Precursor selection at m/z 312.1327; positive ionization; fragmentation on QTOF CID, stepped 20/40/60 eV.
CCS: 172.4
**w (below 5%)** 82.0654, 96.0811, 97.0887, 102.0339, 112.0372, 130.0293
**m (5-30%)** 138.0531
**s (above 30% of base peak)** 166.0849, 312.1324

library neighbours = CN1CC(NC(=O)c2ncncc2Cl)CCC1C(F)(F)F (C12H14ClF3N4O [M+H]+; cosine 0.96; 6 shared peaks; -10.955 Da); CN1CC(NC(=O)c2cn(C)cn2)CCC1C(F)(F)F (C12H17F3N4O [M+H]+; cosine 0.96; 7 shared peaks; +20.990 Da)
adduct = [M+H]+
formula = C15H16F3N3O
groups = amide; tertiary amine; nitrile; benzene ring; piperidine; trifluoromethyl
smiles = CN1CC(NC(=O)c2cccc(C#N)c2)CCC1C(F)(F)F
name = 3-cyano-N-[1-methyl-6-(trifluoromethyl)piperidin-3-yl]benzamide
